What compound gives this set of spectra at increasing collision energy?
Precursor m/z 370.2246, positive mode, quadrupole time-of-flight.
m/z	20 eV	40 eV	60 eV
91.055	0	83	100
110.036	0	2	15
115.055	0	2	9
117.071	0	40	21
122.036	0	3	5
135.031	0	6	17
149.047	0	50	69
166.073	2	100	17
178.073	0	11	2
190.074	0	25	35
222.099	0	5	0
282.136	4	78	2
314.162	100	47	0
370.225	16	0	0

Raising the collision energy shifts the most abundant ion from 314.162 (C16H20N5O2+) to 91.055 (C7H7+).
By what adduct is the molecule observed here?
[M+H]+
Note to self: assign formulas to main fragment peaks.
314.162 C16H20N5O2+, 282.136 C15H16N5O+, 190.074 C8H8N5O+, 166.073 C6H8N5O+, 149.047 C6H5N4O+, 135.031 C5H3N4O+, 117.071 C9H9+, 91.055 C7H7+
Give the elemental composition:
C20H27N5O2
Inferred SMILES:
COCC(Cc1ccccc1)N(C)c1nc2c(cnn2C(C)(C)C)c(=O)[nH]1
